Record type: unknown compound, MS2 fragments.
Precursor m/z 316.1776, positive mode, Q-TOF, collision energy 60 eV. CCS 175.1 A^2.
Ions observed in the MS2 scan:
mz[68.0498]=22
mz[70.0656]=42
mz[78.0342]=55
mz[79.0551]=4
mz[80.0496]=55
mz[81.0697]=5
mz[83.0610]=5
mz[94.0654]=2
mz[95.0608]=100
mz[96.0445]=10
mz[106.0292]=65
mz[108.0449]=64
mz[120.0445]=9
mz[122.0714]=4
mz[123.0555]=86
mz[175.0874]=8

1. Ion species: [M+H]+
2. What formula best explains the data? C16H21N5O2
3. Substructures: amide; secondary amine; pyridine; pyrrolidine; pyrazole
4. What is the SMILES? Cc1cnn(CC(=O)NCc2ccncc2OC2CCNC2)c1
